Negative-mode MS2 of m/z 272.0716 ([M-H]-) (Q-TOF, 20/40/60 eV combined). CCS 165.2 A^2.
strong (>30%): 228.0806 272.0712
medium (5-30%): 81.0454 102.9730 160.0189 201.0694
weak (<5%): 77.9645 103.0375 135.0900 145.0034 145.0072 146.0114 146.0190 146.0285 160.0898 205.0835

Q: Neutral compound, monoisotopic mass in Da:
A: 273.0783
Q: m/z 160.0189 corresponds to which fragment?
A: C4H6N3O2S-
Q: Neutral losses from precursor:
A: CO2 (carbon dioxide) to 228.0806
Q: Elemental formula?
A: C10H15N3O4S
Q: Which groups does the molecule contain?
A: carboxylic acid, sulfonamide, piperidine, pyrazole
Q: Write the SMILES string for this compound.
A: Cn1cc(S(=O)(=O)N2CCC(C(=O)O)CC2)cn1
